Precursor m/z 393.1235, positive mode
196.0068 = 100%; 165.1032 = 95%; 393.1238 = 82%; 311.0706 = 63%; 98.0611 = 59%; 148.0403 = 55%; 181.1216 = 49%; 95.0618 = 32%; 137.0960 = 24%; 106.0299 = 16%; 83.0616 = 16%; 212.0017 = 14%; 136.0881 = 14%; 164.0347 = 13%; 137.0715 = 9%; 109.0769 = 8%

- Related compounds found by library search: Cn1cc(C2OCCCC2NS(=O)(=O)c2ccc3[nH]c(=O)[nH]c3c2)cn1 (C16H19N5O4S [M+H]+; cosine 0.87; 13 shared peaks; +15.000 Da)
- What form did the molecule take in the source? [M+H]+
- Candidate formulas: C17H20N4O5S (+2.0 ppm), C24H21ClO3 (-4.3 ppm), C13H16N10O3S (+8.8 ppm); 163 CHNOPSFCl formulas within 10 ppm
- Which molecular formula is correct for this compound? C17H20N4O5S
- Report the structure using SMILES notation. Cn1cc(C2OCCCC2NS(=O)(=O)c2ccc3c(c2)NC(=O)CO3)cn1
- Which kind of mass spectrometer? Bruker timsTOF Pro 2
- CE: stepped 20/40/60 eV
- CCS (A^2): 193.7
